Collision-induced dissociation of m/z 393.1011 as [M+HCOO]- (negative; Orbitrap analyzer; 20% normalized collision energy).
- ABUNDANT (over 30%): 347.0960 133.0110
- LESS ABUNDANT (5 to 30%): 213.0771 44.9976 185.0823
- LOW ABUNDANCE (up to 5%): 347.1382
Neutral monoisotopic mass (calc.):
348.1045
Formula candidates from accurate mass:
C12H13FN10S (-0.1 ppm), C10H22ClFN4O4S (-1.5 ppm), C9H20ClF2N6O2P (-3.7 ppm), C19H16N4OS (-4.6 ppm); 52 CHNOPSFCl formulas within 5 ppm
What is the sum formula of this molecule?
C19H16N4OS
Top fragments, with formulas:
347.0960 C19H15N4OS-, 213.0771 C11H9N4O-, 133.0110 C8H5S-
Propose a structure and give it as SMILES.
Cn1cc(-c2ccc(CNC(=O)c3cc4ccccc4s3)cn2)cn1
